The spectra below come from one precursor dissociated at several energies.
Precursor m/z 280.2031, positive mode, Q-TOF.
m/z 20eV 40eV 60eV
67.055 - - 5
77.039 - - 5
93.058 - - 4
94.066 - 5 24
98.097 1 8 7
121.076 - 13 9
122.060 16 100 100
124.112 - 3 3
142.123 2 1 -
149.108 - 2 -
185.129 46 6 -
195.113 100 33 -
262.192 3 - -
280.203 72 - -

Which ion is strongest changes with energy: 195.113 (C10H15N2O2+) at the low end, 122.060 (C7H8NO+) at the high end.
Question: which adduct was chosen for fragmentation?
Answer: [M+H]+
Question: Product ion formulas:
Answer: 195.113 C10H15N2O2+; 185.129 C9H17N2O2+; 122.060 C7H8NO+; 121.076 C7H9N2+; 94.066 C6H8N+
Question: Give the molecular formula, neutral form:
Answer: C15H25N3O2
Question: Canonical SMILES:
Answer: n1(C)c(C)ccc1C(=O)NC(CO)CN1CCCCC1
